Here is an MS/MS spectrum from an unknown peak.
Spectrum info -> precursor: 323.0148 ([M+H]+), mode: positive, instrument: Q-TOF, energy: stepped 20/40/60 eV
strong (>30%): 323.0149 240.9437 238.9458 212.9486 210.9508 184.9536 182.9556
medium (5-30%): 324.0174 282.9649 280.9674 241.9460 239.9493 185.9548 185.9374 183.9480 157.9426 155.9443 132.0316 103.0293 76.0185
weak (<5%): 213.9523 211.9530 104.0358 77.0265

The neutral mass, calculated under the [M+H]+ assumption, is 323.0148 - 1.0073 = 322.0075 Da.
Elemental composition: C12H11BrN4O2, +3.1 ppm, RDBE 9.
Breaking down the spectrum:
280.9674 C9H6BrN4O2+, loss of propene (C3H6)
210.9508 C7H4BrN2O+, loss of C5H8N2O
182.9556 C6H4BrN2+, loss of C6H8N2O2
132.0316 C7H4N2O+, loss of C5H8BrN2O
103.0293 C6H3N2+, loss of C6H9BrN2O2
Portions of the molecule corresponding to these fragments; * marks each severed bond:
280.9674 *c1noc(-c2cc(Br)cc3[nH]c(=O)[nH]c23)n1
210.9508 *c1cc(Br)cc2[nH]c(=O)[nH]c12
132.0316 *c1cc(*)c2[nH]c(=O)[nH]c2c1
Structure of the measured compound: 6-bromo-4-[3-(propan-2-yl)-1,2,4-oxadiazol-5-yl]-2,3-dihydro-1H-1,3-benzodiazol-2-one, C12H11BrN4O2, CC(C)c1noc(-c2cc(Br)cc3[nH]c(=O)[nH]c23)n1.
